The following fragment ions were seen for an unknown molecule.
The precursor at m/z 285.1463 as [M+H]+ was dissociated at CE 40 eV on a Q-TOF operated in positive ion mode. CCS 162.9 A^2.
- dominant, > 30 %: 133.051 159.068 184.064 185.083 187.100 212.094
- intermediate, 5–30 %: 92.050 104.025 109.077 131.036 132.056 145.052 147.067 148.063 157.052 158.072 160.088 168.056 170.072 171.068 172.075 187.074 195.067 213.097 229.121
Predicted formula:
C14H16N6O
List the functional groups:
aniline nitrogen, nitrile, piperidine
Structure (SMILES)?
CCc1nc(C2CCCN(c3nccnc3C#N)C2)no1
